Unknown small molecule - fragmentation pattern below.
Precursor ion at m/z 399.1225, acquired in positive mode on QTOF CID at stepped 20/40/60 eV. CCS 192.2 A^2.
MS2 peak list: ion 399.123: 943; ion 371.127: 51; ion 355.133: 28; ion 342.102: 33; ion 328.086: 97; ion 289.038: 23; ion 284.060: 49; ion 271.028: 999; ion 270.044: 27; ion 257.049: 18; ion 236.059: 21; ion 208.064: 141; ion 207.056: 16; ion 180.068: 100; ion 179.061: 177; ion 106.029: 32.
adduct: [M+H]+
formula: C20H19ClN4O3
smiles: c1ccc(-c2cc(C(=O)N3CCCN(C)C(=O)C3)nn2-c2cccc(Cl)c2)o1
